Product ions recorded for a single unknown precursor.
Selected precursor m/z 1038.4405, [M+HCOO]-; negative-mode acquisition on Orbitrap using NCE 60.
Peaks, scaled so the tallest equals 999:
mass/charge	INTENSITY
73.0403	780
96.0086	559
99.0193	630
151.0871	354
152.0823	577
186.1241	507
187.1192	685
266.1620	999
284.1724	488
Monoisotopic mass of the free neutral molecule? 993.4412
Major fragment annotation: 187.1192 C7H15N4O2-, 152.0823 C7H10N3O-, 99.0193 C3H3N2O2-, 73.0403 C2H5N2O-
Formula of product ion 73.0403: C2H5N2O-
Determine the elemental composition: C43H67N11O12S2
Calc. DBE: 16
Assign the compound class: Organic acids and derivatives > Carboxylic acids and derivatives > Amino acids, peptides, and analogues
Biosynthetic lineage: Amino acids and Peptides / Oligopeptides
Annotated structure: CCOc1ccc(CC2NC(=O)CCSSCC(C(=O)N3CCCC3C(=O)NC(CCCN)C(=O)NCC(N)=O)NC(=O)C(CC(N)=O)NC(=O)C(C(C)O)NC(=O)C(C(C)CC)NC2=O)cc1
Identity: Atosiban
